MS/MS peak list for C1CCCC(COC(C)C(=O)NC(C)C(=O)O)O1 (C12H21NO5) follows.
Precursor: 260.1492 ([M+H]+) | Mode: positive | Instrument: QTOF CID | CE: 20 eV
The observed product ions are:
  99.0811   100 <C6H11O+>
  143.1067   59 <C8H15O2+>
  81.0697   30 <C6H9+>
  260.1498   18 <C12H22NO5+>
  162.0768   15 <C6H12NO4+>
  214.1470   12
  116.0718   11 <C5H10NO2+>
  144.0661   6 <C6H10NO3+>
Collision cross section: 159.7
